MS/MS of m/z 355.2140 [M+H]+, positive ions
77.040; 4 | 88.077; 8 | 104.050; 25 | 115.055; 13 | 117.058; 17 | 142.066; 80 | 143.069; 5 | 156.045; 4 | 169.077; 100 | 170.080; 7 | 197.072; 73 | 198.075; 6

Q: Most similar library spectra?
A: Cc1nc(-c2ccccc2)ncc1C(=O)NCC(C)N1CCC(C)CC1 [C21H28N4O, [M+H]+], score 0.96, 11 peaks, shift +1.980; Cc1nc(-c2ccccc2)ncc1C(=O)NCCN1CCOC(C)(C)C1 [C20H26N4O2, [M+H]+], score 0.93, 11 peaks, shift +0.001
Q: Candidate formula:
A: C20H26N4O2
Q: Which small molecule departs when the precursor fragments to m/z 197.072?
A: C8H18N2O
Q: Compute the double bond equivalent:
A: 10
Q: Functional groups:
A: amide; tertiary amine; benzene ring; morpholine; pyrimidine
Q: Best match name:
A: 4-methyl-N-[2-methyl-2-(morpholin-4-yl)propyl]-2-phenylpyrimidine-5-carboxamide
Q: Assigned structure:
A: Cc1nc(-c2ccccc2)ncc1C(=O)NCC(C)(C)N1CCOCC1
Q: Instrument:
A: Bruker timsTOF Pro 2
Q: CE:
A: 60 eV
